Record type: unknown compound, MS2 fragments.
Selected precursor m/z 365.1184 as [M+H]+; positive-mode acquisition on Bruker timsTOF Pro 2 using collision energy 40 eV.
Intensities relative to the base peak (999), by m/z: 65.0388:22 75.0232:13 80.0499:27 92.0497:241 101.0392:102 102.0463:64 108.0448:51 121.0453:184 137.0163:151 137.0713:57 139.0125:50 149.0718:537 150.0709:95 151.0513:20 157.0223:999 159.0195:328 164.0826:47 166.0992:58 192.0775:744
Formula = C17H18ClFN4O2
Groups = urea; benzene ring; pyrimidine; aryl fluoride; aryl chloride
Smiles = CC(NC(=O)N1CCc2c(ncn(C)c2=O)C1)c1ccc(F)cc1Cl
